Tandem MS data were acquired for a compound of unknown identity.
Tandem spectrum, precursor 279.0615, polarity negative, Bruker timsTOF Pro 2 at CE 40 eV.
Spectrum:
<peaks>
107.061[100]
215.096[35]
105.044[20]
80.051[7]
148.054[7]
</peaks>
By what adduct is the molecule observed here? [M-H]-
Molecule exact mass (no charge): 280.0682
Give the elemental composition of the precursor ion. C13H12FN2O2S-
Fragmentation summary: 107.061 C6H7N2-
State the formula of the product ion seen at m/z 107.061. C6H7N2-
Fragment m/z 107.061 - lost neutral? C7H5FO2S
What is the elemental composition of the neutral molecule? C13H13FN2O2S
Unsaturation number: 8
Detected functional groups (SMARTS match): sulfonamide, benzene ring, pyridine, aryl fluoride
Annotation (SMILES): Cc1ccnc(NS(=O)(=O)c2ccc(F)c(C)c2)c1
What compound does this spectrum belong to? 4-fluoro-3-methyl-N-(4-methylpyridin-2-yl)benzene-1-sulfonamide
